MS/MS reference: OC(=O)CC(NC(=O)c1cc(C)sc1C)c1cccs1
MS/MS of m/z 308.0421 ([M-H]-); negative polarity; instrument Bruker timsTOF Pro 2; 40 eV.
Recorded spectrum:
1) 82.997 90
2) 109.012 130
3) 111.027 735
4) 154.033 999
5) 230.064 22
